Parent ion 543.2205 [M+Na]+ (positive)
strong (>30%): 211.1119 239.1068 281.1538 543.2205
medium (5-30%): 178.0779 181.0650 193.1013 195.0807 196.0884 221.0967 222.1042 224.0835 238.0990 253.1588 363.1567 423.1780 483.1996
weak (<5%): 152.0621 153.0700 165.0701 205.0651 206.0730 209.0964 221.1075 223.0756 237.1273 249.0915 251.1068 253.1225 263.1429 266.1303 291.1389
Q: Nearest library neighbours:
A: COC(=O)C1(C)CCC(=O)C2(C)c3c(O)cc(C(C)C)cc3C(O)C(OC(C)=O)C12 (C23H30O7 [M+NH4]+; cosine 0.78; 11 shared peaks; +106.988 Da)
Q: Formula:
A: C27H36O10
Q: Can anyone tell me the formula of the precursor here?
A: C27H36NaO10+
Q: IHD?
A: 10
Q: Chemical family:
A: Hydroxysteroids
Q: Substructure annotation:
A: ester, phenol, alcohol, methoxy, benzene ring
Q: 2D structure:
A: c1c(C(C)C)cc(O)c2c1C(O)C(OC(C)=O)C1C(C)(C(=O)OC)C(OC(C)=O)CC(OC(C)=O)C21C
Q: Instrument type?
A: Orbitrap ID-X, MSn scans merged into one pseudo-MS2
Q: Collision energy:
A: stepped or merged NCE 20/40/45/60
